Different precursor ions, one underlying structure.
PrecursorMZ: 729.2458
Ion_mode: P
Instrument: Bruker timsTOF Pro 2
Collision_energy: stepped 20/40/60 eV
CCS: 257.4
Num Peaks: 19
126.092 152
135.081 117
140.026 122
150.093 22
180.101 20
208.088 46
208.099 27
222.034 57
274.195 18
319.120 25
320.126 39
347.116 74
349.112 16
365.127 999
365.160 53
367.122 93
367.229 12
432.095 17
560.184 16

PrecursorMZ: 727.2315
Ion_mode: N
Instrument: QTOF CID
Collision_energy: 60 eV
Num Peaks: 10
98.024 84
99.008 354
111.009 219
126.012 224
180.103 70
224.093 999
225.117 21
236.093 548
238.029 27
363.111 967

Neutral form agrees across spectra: 364.1193 from 729.2458 as [2M+H]+; 364.1194 from 727.2315 as [2M-H]-.
Q: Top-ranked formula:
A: C18H21ClN2O4
Q: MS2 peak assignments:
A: from the [2M+H]+ precursor, 365.127 C18H22ClN2O4+, 347.116 C18H20ClN2O3+, 140.026 C7H7ClN+, 135.081 C9H11O+, 126.092 C7H12NO+
Q: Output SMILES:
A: N(C(=O)C1CC(=O)N(c2ccccc2Cl)C1)C1CCC(C(=O)O)CC1
